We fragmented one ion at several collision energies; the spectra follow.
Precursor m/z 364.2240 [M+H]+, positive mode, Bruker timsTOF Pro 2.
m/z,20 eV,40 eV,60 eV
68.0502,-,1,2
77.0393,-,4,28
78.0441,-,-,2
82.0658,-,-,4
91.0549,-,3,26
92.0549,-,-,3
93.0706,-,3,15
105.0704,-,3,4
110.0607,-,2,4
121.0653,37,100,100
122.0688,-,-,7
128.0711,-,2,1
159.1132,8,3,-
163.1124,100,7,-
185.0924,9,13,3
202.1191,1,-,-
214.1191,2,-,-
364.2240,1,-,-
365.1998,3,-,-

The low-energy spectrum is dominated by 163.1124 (C11H15O+), the high-energy spectrum by 121.0653 (C8H9O+).
Q: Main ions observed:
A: 185.0924 C8H13N2O3+; 163.1124 C11H15O+; 121.0653 C8H9O+; 93.0706 C7H9+; 91.0549 C7H7+; 77.0393 C6H5+
Q: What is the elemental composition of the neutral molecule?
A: C19H29N3O4
Q: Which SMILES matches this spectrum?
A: CNC(=O)CC1CN(C(=O)NCc2ccc(C)cc2OC(C)C)CC1O
